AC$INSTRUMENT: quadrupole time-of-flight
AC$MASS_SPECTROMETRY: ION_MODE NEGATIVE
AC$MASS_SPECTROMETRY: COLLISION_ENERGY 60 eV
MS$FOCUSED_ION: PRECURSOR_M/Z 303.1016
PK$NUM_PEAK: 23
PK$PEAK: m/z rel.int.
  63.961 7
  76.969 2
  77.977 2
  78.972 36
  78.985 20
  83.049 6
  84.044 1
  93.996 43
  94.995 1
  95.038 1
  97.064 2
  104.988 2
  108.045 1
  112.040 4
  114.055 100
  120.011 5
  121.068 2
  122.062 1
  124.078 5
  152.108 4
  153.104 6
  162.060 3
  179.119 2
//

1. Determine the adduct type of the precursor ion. [M-H]-
2. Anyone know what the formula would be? C12H20N2O5S
3. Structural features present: carboxylic acid; amide; sulfonamide; piperidine; pyrrolidine
4. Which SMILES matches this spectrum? CS(=O)(=O)N1CCCC(C(=O)N2CCCC2C(=O)O)C1
